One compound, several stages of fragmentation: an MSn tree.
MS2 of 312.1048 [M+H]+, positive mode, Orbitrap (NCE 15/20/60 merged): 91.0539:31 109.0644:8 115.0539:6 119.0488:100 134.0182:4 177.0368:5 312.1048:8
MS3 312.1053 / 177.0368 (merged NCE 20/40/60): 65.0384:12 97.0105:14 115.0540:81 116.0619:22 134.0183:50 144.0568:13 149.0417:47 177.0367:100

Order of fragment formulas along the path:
C18H18NO2S+, minus C8H9NO gives C10H9OS+
formula	C18H17NO2S
smiles	Cc1ccccc1C(=O)NCCc1ccc(-c2ccoc2)s1
